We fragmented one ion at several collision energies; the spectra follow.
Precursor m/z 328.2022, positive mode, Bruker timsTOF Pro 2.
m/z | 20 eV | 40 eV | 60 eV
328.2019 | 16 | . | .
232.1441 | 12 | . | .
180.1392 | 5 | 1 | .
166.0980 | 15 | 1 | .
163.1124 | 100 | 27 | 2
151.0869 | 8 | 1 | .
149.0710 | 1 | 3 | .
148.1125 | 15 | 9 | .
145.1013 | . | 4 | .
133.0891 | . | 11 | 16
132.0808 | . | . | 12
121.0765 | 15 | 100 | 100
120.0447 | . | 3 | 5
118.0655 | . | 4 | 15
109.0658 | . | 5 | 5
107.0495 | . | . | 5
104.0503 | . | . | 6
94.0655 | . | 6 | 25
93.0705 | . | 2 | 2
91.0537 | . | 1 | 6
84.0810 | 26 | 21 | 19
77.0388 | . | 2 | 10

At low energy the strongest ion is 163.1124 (C11H15O+), but at high energy 121.0765 (C7H9N2+) outgrows it.
Q: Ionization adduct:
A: [M+H]+
Q: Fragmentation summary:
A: 232.1441 C13H18N3O+; 166.0980 C8H12N3O+; 163.1124 C11H15O+; 148.1125 C10H14N+; 133.0891 C9H11N+; 132.0808 C9H10N+; 121.0765 C7H9N2+; 118.0655 C8H8N+
Q: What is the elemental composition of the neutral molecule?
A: C19H25N3O2
Q: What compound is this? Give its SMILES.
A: c1(CC)ccc(C2CCCCN2C(=O)C2CCCc3[nH]ncc32)o1
